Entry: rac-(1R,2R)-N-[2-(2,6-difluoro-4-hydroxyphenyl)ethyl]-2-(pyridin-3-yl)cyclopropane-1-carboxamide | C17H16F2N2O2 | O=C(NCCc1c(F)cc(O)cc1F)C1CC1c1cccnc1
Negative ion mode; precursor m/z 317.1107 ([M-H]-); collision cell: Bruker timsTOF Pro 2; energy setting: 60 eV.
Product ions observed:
         m/z         相対強度           帰属
======================================
     89.0042           12
    102.0357            3
    104.0501           32       C7H6N-
    104.0526            9
    116.0506            5       C8H6N-
    116.0538            3
    129.0149           25
    130.0292           20
    131.0372           24
    131.0404            5
    132.0458           47      C8H6NO-
    136.0198            3
    142.0228           29
    142.0275            8
    144.0460            3      C9H6NO-
    150.0364          100     C8H5FNO-
    152.0477            4
    152.0525           21
    204.0459            8
